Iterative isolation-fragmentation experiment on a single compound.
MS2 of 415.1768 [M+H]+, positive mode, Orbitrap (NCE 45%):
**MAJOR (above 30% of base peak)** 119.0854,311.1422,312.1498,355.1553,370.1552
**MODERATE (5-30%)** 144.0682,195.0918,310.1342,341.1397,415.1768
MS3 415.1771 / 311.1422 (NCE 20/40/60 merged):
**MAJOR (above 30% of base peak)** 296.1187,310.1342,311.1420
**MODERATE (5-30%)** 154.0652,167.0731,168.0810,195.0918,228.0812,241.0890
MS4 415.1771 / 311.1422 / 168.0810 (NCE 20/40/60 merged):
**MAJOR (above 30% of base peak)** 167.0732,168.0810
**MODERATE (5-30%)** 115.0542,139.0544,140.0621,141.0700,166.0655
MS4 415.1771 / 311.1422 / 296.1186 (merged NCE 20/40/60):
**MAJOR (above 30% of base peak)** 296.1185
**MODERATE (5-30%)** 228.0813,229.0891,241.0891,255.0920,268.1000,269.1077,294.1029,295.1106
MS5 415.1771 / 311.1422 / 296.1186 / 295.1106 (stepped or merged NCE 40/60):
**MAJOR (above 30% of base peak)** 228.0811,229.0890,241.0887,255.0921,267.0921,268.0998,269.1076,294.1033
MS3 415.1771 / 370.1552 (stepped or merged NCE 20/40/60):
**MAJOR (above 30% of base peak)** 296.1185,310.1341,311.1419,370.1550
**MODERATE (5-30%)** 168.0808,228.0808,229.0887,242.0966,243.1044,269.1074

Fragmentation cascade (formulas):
C24H23N4O3+, minus CH3NO gives C23H20N3O2+
{"formula": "C24H22N4O3", "class": "Organoheterocyclic compounds > Azoles > Imidazoles", "smiles": "Cc1cc(C(N)=O)ccc1-n1c(CCC(=O)O)ccc1-c1ccc(-n2ccnc2)cc1"}
